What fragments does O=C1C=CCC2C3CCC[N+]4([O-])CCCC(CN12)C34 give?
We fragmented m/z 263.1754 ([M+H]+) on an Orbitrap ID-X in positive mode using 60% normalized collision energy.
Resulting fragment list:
# DOMINANT (above 30% of base peak)
245.1650 [C15H21N2O+]	136.1119 [C9H14N+]	150.1276 [C10H16N+]	203.1179 [C12H15N2O+]
# INTERMEDIATE (5-30%)
96.0806 [C6H10N+]	98.0962 [C6H12N+]	138.1276 [C9H16N+]	177.1386 [C11H17N2+]	263.1755 [C15H23N2O2+]	159.0677 [C10H9NO+]	110.0962 [C7H12N+]	122.0962 [C8H12N+]	96.0442 [C5H6NO+]	148.0755 [C9H10NO+]	160.0756 [C10H10NO+]	148.1119 [C10H14N+]	91.0540	137.1197 [C9H15N+]	110.0598 [C6H8NO+]	122.0599 [C7H8NO+]
